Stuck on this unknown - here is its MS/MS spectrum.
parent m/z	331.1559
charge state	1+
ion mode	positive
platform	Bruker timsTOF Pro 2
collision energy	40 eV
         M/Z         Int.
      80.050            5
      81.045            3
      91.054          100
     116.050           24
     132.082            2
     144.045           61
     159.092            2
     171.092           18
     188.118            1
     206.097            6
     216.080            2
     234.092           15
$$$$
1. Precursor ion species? [M+H]+
2. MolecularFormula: C20H18N4O
3. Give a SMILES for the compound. O=C(NCc1nccn1Cc1ccccc1)c1cccc2cc[nH]c12
